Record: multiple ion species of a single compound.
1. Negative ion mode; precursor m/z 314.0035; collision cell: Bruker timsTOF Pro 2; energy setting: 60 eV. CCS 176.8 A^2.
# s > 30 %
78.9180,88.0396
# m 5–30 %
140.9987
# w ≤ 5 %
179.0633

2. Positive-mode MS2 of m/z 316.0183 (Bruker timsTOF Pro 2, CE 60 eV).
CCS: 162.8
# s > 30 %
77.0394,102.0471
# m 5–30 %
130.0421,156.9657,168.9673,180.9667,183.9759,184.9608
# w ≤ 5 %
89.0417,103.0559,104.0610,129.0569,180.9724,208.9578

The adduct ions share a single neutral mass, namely 315.0108 from 314.0035 as [M-H]-, 315.0110 from 316.0183 as [M+H]+.
formula: C12H14BrNO4
fragments: from the [M+H]+ precursor, 180.9667 C8H6Br+; 168.9673 C7H6Br+; 156.9657 C6H6Br+; 102.0471 C8H6+; 77.0394 C6H5+
smiles: COCC(=O)NC(CC(=O)O)c1cccc(Br)c1
